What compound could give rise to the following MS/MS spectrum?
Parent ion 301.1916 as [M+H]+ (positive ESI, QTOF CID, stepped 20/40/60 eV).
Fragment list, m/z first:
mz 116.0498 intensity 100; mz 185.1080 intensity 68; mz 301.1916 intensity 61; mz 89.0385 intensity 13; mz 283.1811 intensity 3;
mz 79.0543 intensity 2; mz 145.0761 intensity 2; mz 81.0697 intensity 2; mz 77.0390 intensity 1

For [M+H]+ the neutral molecule weighs 301.1916 - 1.0073 = 300.1843.
17 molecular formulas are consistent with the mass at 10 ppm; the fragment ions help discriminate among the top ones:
C11H24N8S -0.5 ppm, 10%
C9H26FN6O2P +1.4 ppm, 37%
C18H24N2O2 +1.8 ppm, 100%
C11H21FN8O +7.0 ppm, 45%
Top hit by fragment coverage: C18H24N2O2 [+1.8 ppm, RDBE 8]
Formulas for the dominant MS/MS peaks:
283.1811 C18H23N2O+, loss of water (H2O)
185.1080 C12H13N2+, loss of C6H12O2
116.0498 C8H6N+, loss of C10H19NO2
89.0385 C7H5+, loss of C11H20N2O2
The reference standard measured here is 4-{[2-(4-hydroxy-4-methyloxan-3-yl)pyrrolidin-1-yl]methyl}benzonitrile, C18H24N2O2, CC1(O)CCOCC1C1CCCN1Cc1ccc(C#N)cc1.
